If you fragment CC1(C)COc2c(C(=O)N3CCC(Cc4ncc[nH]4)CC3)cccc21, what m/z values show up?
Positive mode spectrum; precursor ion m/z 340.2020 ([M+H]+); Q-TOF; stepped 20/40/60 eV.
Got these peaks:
- dominant (30-100%): 133.029 175.077 340.204
- intermediate (5-30%): 105.034
- minor (0-5%): 91.055 147.045
